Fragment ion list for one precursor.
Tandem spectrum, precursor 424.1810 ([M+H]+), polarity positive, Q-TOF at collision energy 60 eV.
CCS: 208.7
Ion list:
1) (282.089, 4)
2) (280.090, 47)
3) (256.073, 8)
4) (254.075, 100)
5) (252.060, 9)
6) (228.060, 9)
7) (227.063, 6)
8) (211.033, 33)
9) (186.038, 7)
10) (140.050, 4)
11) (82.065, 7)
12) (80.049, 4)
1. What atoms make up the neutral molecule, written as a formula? C22H25N5O2S
2. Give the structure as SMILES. O=C(CN1CCN(c2ncnc3sc(-c4ccccc4)cc23)CC1)N1CCOCC1
